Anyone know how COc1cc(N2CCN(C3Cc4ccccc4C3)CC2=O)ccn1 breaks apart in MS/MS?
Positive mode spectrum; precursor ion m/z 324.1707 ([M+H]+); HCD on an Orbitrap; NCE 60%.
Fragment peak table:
44.049 5 C2H6N+
80.049 7 C5H6N+
91.054 6 C7H7+
108.044 20 C6H6NO+
110.060 5 C6H8NO+
115.054 16 C9H7+
117.070 96 C9H9+
123.068 16 C7H9NO+
123.091 4 C7H11N2+
135.044 4
135.055 4 C7H7N2O+
136.063 8 C7H8N2O+
137.071 35 C7H9N2O+
146.096 4 C10H12N+
148.063 9 C8H8N2O+
149.071 4 C8H9N2O+
151.087 100 C8H11N2O+
160.112 4 C11H14N+
165.102 6 C9H13N2O+
180.113 5 C9H14N3O+
